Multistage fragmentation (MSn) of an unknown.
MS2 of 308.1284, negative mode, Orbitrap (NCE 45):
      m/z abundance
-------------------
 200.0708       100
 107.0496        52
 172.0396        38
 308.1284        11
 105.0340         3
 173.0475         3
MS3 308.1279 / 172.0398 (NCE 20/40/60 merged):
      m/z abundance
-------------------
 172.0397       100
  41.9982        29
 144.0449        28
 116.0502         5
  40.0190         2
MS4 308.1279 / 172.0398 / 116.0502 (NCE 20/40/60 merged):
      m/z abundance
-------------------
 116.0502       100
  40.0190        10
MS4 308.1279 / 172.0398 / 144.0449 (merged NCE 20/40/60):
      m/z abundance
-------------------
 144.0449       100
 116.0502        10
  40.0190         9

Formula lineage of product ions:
C19H18NO3-, minus C9H12O gives C10H6NO2-, minus C2O2 gives C8H6N-
C19H18NO3-, minus C9H12O gives C10H6NO2-, minus CO gives C9H6NO-
{"adduct": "[M-H]-", "formula": "C19H19NO3", "smiles": "O=c1c(CCCOCc2ccccc2)c(O)[nH]c2ccccc12"}
